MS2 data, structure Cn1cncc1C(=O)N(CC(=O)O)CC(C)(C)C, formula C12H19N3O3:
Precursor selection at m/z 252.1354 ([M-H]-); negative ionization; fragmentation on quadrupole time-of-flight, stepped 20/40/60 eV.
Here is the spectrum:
M/Z                  RelativeIntensity    Annotation
208.146              1000                 C11H18N3O-
252.136              573                  C12H18N3O3-
137.059              236                  C8H9O2-
81.046               193                  C4H5N2-
190.135              112                  C11H16N3-
126.093              79                   C7H12NO-
105.046              21
Ion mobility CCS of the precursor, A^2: 161.0
